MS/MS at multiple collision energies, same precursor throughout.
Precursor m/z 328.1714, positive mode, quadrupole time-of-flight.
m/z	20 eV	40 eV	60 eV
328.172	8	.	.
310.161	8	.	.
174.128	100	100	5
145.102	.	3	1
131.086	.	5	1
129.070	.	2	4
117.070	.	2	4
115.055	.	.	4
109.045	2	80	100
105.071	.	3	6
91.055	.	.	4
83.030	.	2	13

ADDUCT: [M+H]+
FRAGMENTS: 109.045 C7H6F+
FORMULA: C20H22FNO2
SMILES: O=C(Cc1ccccc1F)N1CCC(c2ccccc2CO)CC1
